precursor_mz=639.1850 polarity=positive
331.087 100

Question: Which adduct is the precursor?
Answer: [2M+Na]+
Question: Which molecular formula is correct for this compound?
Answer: C15H14F2N2O3
Question: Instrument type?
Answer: Bruker timsTOF Pro 2
Question: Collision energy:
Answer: 20 eV
Question: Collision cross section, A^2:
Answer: 231.4
